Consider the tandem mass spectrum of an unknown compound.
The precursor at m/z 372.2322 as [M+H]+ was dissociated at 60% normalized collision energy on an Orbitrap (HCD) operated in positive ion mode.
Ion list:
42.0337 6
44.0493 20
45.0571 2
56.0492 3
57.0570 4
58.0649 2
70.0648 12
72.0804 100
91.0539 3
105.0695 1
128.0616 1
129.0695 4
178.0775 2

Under [M+H]+, neutral M equals 372.2322 - 1.0073 = 371.2249 Da.
formula_candidates=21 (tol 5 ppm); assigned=C26H29NO; error=0.0 ppm; rdbe=13
Breaking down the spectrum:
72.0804 C4H10N+, loss of C22H20O
70.0648 C4H8N+, loss of C22H22O
57.0570 C3H7N+, loss of C23H23O
44.0493 C2H6N+, loss of C24H24O
42.0337 C2H4N+, loss of C24H26O
Bond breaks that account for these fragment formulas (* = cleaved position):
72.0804 *CCN(C)C
70.0648 *CCN(C)C
57.0570 *CN(C)C
Taken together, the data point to tamoxifen (C26H29NO; C(COc1ccc(C(=C(CC)c2ccccc2)c2ccccc2)cc1)N(C)C).
Identify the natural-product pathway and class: Shikimates and Phenylpropanoids > Flavonoids
